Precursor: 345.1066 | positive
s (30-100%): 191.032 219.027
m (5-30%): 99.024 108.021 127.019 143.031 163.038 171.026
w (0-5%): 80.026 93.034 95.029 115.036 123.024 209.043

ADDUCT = [M+H]+
FORMULA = C15H15F3N2O4
FRAGMENTS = 219.027 C9H6F3O3+; 191.032 C8H6F3O2+; 163.038 C7H6F3O+; 143.031 C7H5F2O+; 108.021 C6H4O2+
NAME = N-(5-ethyl-3-methyl-1,2-oxazol-4-yl)-3-hydroxy-5-(2,2,2-trifluoroethoxy)benzamide
SMILES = CCc1onc(C)c1NC(=O)c1cc(O)cc(OCC(F)(F)F)c1
INSTRUMENT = Bruker timsTOF Pro 2
COLLISION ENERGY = 40 eV
CCS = 185.8
